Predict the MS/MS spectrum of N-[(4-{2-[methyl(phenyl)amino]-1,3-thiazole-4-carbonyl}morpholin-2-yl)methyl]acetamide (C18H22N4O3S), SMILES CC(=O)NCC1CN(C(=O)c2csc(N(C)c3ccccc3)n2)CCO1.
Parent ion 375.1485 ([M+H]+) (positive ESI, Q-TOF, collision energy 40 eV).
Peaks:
118.066 114
149.030 49
161.018 41 C8H5N2S+
162.038 35
189.049 489 C10H9N2S+
216.060 21 C11H10N3S+
217.044 999 C11H9N2OS+
235.054 78 C11H11N2O2S+
260.086 51 C13H14N3OS+
